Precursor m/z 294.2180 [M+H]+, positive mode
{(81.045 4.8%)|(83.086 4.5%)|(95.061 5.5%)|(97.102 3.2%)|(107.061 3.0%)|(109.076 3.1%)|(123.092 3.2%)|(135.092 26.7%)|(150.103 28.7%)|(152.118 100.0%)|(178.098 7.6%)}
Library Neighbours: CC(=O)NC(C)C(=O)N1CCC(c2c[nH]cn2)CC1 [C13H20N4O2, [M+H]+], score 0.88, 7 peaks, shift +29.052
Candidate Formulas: C9H27N9S (-1.0 ppm), C16H27N3O2 (+1.4 ppm), C11H28ClN7 (+4.3 ppm), C15H32ClNO2 (-4.9 ppm); 8 CHNOPSFCl formulas within 10 ppm
Formula: C16H27N3O2
Fragments: 178.098 C9H12N3O+, 152.118 C8H14N3+, 150.103 C8H12N3+, 135.092 C8H11N2+, 95.061 C5H7N2+
Rdbe: 5
Groups: amide; alcohol; piperidine; pyrazole
Smiles: CC(C)(C)CC(O)CC(=O)N1CCC(c2ccn[nH]2)CC1
Instrument: Bruker timsTOF Pro 2
Collision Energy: 40 eV
Ccs: 176.4
